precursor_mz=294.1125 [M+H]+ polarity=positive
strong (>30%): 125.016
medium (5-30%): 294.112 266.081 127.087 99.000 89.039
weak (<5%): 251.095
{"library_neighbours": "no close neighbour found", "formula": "C13H16ClN5O", "precursor_ion": "C13H17ClN5O+", "fragments": "266.081 C11H13ClN5O+, 125.016 C7H6Cl+, 89.039 C7H5+", "neutral_losses": "C2H4 (ethylene) to 266.081", "smiles": "Clc1cccc(Cn2nnnc2N2CCCOCC2)c1", "instrument": "Bruker timsTOF Pro 2", "collision_energy": "20/40/60 eV combined", "ccs": "164.4"}
